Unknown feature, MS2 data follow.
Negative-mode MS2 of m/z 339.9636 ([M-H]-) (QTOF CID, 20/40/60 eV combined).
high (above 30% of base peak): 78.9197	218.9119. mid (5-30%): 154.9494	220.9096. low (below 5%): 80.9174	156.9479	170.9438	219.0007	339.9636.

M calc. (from [M-H]-): 339.9636 + 1.0073 = 340.9709 Da
Elemental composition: C13H12BrNO3S, -3.7 ppm, RDBE 8.
What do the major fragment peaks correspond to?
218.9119 C6H4BrO2S-, loss of C7H7NO
154.9494 C6H4Br-, loss of C7H7NO3S
78.9197 Br-, loss of C13H11NO3S; bromide
Formula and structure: C13H12BrNO3S; Cc1ccc(NS(=O)(=O)c2ccc(Br)cc2)c(O)c1
